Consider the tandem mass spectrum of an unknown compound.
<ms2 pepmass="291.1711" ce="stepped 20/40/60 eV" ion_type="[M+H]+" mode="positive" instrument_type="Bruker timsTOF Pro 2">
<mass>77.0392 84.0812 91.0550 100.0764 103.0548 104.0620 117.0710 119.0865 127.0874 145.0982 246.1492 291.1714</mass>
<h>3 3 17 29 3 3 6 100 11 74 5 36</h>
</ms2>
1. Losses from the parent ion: CH3NO (formamide (or NH3 + CO)) to 246.1492
2. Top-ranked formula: C16H22N2O3
3. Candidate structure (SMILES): Cc1cccc(C)c1CC(=O)N1CCCC(O)(C(N)=O)C1
